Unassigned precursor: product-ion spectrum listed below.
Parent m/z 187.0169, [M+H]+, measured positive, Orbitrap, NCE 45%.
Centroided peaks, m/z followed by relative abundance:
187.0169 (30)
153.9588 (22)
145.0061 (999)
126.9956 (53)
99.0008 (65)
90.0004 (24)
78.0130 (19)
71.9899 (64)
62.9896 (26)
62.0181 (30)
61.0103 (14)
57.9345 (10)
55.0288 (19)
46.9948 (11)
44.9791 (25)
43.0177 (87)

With [M+H]+ as the ion type, we get M = 187.0169 - 1.0073 = 186.0096.
Only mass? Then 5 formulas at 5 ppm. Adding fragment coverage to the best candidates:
C4H8F2N2S2 -0.4 ppm, 13%
C5H8ClFO4 +0.6 ppm, 82%
C4H8FO5P +1.5 ppm, 6%
C6H6N2O3S -1.6 ppm, 99%
C9H2F4 +1.9 ppm, 0%
Note: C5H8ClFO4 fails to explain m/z 153.9588, but C6H6N2O3S accounts for it as C5NO3S+.
Highest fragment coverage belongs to C6H6N2O3S, which deviates by -1.6 ppm and has RDBE 5.
Annotated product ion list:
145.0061 C4H5N2O2S+, loss of ketene (C2H2O)
126.9956 C4H3N2OS+, loss of C2H4O2
99.0008 C3H3N2S+, loss of C3H4O3
43.0177 C2H3O+, loss of C4H4N2O2S
This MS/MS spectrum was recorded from CC(=O)Nc1nc(C(=O)O)cs1, which has the formula C6H6N2O3S.
Other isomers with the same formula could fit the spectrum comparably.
